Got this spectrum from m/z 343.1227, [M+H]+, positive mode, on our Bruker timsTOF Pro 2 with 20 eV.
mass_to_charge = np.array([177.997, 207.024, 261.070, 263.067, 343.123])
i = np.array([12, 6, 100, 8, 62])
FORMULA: C17H18N4O2S
SMILES: Cc1nccn1C1CCCN(C(=O)c2csc(-c3ccco3)n2)C1
NAME: 1-[2-(furan-2-yl)-1,3-thiazole-4-carbonyl]-3-(2-methyl-1H-imidazol-1-yl)piperidine
